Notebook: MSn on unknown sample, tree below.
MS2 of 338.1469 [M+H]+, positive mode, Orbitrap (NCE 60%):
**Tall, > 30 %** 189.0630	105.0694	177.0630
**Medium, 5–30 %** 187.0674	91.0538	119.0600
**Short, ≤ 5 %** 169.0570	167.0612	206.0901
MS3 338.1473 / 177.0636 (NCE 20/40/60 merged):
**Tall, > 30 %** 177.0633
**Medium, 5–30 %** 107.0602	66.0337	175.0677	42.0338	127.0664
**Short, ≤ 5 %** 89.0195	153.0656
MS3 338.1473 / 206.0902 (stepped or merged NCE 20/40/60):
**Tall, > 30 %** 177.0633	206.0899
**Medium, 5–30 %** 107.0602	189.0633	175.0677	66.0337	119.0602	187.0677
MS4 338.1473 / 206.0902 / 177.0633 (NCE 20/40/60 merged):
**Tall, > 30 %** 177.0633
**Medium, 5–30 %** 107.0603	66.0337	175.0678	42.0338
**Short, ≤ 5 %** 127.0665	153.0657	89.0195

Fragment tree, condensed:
C17H19F3N3O+, minus C10H11NO gives C7H8F3N2+
C17H19F3N3O+, minus C9H8O gives C8H11F3N3+, minus CH3N gives C7H8F3N2+
Molecular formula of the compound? C17H18F3N3O
Structure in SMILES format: Cc1cc(C(F)(F)F)nc(CCNC(=O)CCc2ccccc2)n1
